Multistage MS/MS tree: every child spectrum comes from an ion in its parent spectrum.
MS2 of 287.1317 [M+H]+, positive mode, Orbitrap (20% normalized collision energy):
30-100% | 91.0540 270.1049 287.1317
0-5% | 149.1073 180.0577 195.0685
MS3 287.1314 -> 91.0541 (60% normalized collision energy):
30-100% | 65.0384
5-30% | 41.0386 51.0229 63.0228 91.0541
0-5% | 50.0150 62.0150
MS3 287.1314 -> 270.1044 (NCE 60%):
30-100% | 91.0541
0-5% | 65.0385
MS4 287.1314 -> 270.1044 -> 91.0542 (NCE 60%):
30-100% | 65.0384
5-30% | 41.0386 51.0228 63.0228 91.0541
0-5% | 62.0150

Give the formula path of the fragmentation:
C17H20ClN2+ -(C10H13ClN2)-> C7H7+
C17H20ClN2+ -(H3N)-> C17H17ClN+ -(C10H10ClN)-> C7H7+
Formula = C17H19ClN2
Smiles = NC1CN(Cc2ccccc2)CC1c1ccc(Cl)cc1
